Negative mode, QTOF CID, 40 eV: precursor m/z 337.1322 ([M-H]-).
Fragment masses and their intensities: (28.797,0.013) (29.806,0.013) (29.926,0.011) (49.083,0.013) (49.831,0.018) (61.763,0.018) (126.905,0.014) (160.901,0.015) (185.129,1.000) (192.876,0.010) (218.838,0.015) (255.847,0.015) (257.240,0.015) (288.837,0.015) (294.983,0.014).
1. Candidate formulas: C17H23ClN2O3 (-0.7 ppm), C15H28ClO4P (-5.6 ppm), C13H16F2N8O (-6.0 ppm), C23H18N2O (-7.2 ppm); 51 CHNOPSFCl formulas within 10 ppm
2. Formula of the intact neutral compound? C17H23ClN2O3
3. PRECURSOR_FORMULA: C17H22ClN2O3-
4. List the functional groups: carboxylic acid; amide; tertiary amine; benzene ring; aryl chloride
5. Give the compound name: 2-({1-[2-(4-chlorophenyl)acetyl]azepan-4-yl}(methyl)amino)acetic acid
6. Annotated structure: CN(CC(=O)O)C1CCCN(C(=O)Cc2ccc(Cl)cc2)CC1
